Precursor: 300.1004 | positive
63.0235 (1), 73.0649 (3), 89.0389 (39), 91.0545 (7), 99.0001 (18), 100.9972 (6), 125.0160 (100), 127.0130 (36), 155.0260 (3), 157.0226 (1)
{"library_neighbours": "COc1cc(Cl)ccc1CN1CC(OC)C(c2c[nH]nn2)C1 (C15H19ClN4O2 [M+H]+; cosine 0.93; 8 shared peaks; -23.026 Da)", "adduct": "[M+H]+", "formula": "C14H18ClNO4", "fragments": "125.0160 C7H6Cl+, 99.0001 C5H4Cl+, 89.0389 C7H5+", "smiles": "O(C)c1ccc(Cl)cc1CC(=O)NC(C)(C)C(=O)OC", "name": "methyl 2-[2-(5-chloro-2-methoxyphenyl)acetamido]-2-methylpropanoate", "instrument": "Bruker timsTOF Pro 2", "collision_energy": "60 eV", "ccs": "168.5"}
